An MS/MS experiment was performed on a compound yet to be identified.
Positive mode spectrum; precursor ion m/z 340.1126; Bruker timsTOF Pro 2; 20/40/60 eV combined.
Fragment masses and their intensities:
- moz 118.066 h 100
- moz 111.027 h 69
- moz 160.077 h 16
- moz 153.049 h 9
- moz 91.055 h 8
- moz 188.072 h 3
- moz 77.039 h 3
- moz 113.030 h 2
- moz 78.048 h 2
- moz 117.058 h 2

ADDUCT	[M+H]+
FORMULA	C18H17N3O2S
GROUPS	amide, benzene ring, thiophene
SMILES	CC(=O)N1c2ccccc2CC1c1nc(Cc2ccc(C)s2)no1
NAME	1-[(2S)-2-{3-[(5-methylthiophen-2-yl)methyl]-1,2,4-oxadiazol-5-yl}-2,3-dihydro-1H-indol-1-yl]ethan-1-one
